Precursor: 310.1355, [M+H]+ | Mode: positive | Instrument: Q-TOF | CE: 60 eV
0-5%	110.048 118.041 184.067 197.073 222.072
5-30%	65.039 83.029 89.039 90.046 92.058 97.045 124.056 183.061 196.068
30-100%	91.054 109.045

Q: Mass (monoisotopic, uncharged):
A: 309.1277
Q: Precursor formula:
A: C18H17FN3O+
Q: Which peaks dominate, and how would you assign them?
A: 124.056 C7H7FN+; 109.045 C7H6F+; 97.045 C6H6F+; 91.054 C7H7+; 89.039 C7H5+
Q: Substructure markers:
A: 109.045 = fluorobenzyl, 91.054 = benzyl/tropylium
Q: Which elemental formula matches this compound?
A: C18H16FN3O
Q: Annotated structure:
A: O=C(NCc1ccc(F)cc1)c1ccc(Cn2ccnc2)cc1
